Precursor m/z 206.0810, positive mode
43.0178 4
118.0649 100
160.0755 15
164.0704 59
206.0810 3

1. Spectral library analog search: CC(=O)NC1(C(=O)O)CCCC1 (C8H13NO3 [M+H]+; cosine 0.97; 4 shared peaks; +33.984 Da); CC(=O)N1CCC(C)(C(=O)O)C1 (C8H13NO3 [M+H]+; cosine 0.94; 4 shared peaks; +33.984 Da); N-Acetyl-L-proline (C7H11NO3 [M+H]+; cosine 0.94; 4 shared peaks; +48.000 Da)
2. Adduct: [M+H]+
3. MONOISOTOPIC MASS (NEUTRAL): 205.0739
4. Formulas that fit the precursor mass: C9H13F2NS (+0.2 ppm), C11H11NO3 (-0.8 ppm), C6H12ClN5O (+3.3 ppm), C5H12N5O2P (+4.2 ppm)
5. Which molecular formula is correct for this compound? C11H11NO3
6. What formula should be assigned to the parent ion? C11H12NO3+
7. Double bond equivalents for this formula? 7
8. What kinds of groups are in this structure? carboxylic acid; amide; benzene ring
9. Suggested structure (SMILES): O=C(C)N1c2ccccc2CC1C(=O)O
10. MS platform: Orbitrap ID-X
11. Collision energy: NCE 20
